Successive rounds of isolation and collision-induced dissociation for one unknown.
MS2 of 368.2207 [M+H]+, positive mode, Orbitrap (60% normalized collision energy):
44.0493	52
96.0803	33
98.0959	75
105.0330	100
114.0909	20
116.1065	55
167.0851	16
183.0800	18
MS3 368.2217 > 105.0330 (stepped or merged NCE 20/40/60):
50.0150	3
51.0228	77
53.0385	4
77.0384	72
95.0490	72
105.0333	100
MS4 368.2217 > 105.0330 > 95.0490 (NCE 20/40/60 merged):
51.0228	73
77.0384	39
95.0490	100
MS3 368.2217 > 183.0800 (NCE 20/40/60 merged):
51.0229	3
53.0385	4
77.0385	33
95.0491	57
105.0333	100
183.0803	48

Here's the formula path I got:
C23H30NO3+ -(C10H19NO2)-> C13H11O+
1. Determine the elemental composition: C23H29NO3
2. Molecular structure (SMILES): CCCOC(C(=O)OC1CCN(C)CC1)(c1ccccc1)c1ccccc1
3. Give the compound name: Propiverine
